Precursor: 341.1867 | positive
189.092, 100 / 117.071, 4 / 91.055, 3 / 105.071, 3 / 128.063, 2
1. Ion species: [M+H]+
2. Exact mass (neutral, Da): 340.1787
3. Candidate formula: C20H24N2O3
4. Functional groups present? amide, benzene ring
5. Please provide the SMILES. O=C(NCc1noc2c1CCCC2)c1ccc(C2CCOCC2)cc1
6. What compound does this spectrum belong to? 4-(oxan-4-yl)-N-[(4,5,6,7-tetrahydro-1,2-benzoxazol-3-yl)methyl]benzamide
7. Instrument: Bruker timsTOF Pro 2
8. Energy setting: 40 eV
9. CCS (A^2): 193.5
